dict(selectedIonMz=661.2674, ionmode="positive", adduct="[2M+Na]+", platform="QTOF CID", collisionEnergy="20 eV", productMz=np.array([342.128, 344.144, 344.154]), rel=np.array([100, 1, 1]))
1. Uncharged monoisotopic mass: 319.1384
2. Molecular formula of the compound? C18H19F2NO2
